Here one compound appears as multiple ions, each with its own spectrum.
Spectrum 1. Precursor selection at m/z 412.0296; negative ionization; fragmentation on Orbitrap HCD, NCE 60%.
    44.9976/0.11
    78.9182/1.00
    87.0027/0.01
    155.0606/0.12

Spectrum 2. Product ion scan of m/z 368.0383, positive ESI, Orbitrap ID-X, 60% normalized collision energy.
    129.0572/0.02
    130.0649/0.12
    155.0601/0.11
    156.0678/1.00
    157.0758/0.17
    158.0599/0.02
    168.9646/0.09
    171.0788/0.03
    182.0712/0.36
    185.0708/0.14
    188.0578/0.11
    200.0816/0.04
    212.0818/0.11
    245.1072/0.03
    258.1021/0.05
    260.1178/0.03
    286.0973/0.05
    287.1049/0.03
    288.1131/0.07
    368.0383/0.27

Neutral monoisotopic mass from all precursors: 367.0314 from 412.0296 as [M+HCOO]-, 367.0310 from 368.0383 as [M+H]+.
Formula	C18H14BrN3O
Fragments	from the [M+HCOO]- precursor, 78.9182 Br-
Smiles	O=C(NCc1ccccc1Br)c1ccc(-c2cccnc2)nc1
Name	N-[(2-BROMOPHENYL)METHYL]-[2,3'-BIPYRIDINE]-5-CARBOXAMIDE
